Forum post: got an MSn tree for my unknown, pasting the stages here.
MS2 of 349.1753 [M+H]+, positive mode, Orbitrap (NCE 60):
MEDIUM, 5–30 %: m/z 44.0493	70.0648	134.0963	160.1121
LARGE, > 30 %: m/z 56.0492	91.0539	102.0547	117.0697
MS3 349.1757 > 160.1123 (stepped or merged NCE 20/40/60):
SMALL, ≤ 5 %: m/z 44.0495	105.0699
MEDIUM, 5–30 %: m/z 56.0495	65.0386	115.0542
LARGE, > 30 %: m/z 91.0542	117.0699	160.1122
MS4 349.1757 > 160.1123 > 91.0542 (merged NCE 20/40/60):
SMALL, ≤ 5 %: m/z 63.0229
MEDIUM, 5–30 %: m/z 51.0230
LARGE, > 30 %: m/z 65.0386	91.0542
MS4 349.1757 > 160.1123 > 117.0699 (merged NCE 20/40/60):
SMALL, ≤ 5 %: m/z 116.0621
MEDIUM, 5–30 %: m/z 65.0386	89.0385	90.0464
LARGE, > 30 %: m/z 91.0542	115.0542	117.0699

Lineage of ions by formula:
C18H25N2O5+ -(C7H11NO5)-> C11H14N+ -(C4H7N)-> C7H7+
C18H25N2O5+ -(C7H11NO5)-> C11H14N+ -(C2H5N)-> C9H9+
- Based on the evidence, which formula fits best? C18H24N2O5
- Best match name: Enalaprilat
- Connectivity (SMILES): CC(NC(CCc1ccccc1)C(=O)O)C(=O)N1CCCC1C(=O)O
